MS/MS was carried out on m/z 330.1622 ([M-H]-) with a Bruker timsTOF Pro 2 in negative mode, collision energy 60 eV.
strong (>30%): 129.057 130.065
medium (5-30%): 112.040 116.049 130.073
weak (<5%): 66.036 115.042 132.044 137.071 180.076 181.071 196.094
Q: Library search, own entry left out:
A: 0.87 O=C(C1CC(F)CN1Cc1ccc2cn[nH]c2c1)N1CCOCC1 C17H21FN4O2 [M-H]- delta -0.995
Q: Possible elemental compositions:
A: C18H22FN3O2 (-0.4 ppm), C9H24F2N7O2P (-0.7 ppm), C10H23F2N5O5 (+8.3 ppm); 34 CHNOPSFCl formulas within 10 ppm
Q: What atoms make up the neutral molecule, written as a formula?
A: C18H22FN3O2
Q: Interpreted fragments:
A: 130.065 C9H8N-, 129.057 C9H7N-, 112.040 C5H6NO2-
Q: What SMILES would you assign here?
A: O=C(C1CC(F)CN1Cc1cccc2[nH]ccc12)N1CCOCC1
